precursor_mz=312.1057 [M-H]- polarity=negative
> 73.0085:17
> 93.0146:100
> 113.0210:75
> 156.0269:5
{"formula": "C15H17F2NO4", "smiles": "O=C(NCC(C(=O)O)C1CCOCC1)c1cc(F)cc(F)c1", "name": "3-[(3,5-difluorophenyl)formamido]-2-(oxan-4-yl)propanoic acid", "instrument": "Bruker timsTOF Pro 2", "collision_energy": "60 eV", "ccs": "172.2"}
